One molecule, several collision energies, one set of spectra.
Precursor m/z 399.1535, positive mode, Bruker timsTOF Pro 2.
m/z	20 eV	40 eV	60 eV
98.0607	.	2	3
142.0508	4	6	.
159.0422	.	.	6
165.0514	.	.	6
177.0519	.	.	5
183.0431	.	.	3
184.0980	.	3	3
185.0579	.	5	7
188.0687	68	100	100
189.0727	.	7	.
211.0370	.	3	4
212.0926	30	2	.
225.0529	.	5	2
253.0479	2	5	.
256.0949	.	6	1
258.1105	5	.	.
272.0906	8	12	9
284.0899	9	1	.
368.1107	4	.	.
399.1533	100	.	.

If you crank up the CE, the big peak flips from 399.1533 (C19H22F3N2O4+) to 188.0687 (C9H9F3N+).
1. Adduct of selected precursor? [M+H]+
2. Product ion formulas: 212.0926 C10H14NO4+, 188.0687 C9H9F3N+
3. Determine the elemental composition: C19H21F3N2O4
4. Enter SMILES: C1CN(C(=O)C2CCC(=O)N(C)C2c2ccc(C(F)(F)F)cc2)CC1C(=O)O
5. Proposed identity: 1-{1-methyl-6-oxo-2-[4-(trifluoromethyl)phenyl]piperidine-3-carbonyl}pyrrolidine-3-carboxylic acid
